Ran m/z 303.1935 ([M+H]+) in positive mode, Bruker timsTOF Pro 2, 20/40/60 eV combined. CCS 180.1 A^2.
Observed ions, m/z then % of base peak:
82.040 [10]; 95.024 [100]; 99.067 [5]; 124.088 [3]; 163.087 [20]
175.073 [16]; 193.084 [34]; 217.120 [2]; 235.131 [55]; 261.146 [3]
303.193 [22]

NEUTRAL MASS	302.1855
CANDIDATE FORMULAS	C12H23FN6O2 (-1.4 ppm), C15H22N6O (+2.4 ppm), C12H26N6OS (-8.8 ppm); 16 CHNOPSFCl formulas within 10 ppm
FORMULA	C15H22N6O
FRAGMENTS	235.131 C10H15N6O+, 193.084 C7H9N6O+, 175.073 C7H7N6+, 163.087 C9H11N2O+, 95.024 C4H3N2O+
SMILES	n1cnn(C(C)C)c1CNC(=O)c1ccnn1C1CCCC1
